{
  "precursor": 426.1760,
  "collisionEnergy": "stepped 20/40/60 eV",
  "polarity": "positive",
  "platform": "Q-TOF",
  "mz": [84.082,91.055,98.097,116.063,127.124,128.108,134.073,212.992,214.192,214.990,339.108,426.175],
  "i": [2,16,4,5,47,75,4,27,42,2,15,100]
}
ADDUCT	[M+H]+
NEUTRAL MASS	425.1678
PRECURSOR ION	C20H33BrN3O2+
FRAGMENTS	339.108 C16H24BrN2O+; 214.192 C11H24N3O+; 212.992 C9H10BrO+; 128.108 C7H14NO+; 127.124 C7H15N2+
NEUTRAL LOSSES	C4H9NO (morpholine) to 339.108
FORMULA	C20H32BrN3O2
RDBE	6
GROUPS	alcohol; tertiary amine; benzene ring; piperazine; morpholine; aryl bromide
SMILES	CC(CN1CCOCC1)N1CCN(C(C)(CO)c2ccc(Br)cc2)CC1
NAME	2-(4-bromophenyl)-2-{4-[1-(morpholin-4-yl)propan-2-yl]piperazin-1-yl}propan-1-ol
